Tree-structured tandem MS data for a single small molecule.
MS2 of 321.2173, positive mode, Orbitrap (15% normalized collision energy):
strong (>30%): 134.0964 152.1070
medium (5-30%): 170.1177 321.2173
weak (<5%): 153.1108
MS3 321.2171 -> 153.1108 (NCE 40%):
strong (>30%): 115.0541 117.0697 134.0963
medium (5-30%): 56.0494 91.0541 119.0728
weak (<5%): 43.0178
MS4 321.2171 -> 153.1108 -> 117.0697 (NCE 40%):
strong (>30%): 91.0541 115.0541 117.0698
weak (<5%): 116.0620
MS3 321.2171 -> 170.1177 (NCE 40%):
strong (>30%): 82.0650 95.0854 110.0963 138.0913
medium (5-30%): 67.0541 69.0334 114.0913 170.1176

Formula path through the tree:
C18H29N2O3+ -(C9H13NO)-> C9H16NO2+
1. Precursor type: [M+H]+
2. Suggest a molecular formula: C18H28N2O3
3. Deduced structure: COC(C1CCCN1)C(C)C(=O)NC(C)C(O)c1ccccc1
4. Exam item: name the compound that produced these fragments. Dap-NE
